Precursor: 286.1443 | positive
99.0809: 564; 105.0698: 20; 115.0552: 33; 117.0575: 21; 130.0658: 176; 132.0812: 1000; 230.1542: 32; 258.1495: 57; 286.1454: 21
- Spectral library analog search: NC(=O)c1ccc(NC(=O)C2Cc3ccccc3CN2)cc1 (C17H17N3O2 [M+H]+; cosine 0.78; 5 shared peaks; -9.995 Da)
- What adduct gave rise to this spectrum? [M+H-NH3]+
- Predicted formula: C17H22N2O3
- Assign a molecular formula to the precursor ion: C17H20NO3+
- Enter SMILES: CC1CC(C)C(C(=O)N2Cc3ccccc3CC2C(N)=O)O1
- Which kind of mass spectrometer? Bruker timsTOF Pro 2
- Energy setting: stepped 20/40/60 eV
- Collision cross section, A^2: 161.4
